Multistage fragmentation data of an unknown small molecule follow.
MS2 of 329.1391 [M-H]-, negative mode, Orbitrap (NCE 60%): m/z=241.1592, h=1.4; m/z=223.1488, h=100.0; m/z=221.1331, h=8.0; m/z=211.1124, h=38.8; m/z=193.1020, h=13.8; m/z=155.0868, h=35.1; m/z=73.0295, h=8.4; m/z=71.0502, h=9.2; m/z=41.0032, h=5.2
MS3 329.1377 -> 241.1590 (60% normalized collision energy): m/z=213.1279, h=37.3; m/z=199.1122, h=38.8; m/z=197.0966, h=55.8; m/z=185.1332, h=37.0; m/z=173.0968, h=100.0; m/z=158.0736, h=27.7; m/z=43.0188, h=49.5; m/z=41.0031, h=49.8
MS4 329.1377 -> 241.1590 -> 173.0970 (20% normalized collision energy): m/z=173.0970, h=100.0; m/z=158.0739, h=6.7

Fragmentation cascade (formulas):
C19H21O5- -(C2O4)-> C17H21O- -(C5H8)-> C12H13O-
FORMULA: C19H22O5
CLASS: Lipids and lipid-like molecules > Prenol lipids > Diterpenoids
NP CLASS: Terpenoids; Diterpenoids
NAME: Gibberellin A7
SMILES: C=C1CC23CC1CCC2C12C=CC(O)C(C)(C(=O)O1)C2C3C(=O)O
REPORTED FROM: Fusarium fujikuroi, Pseudotsuga menziesii
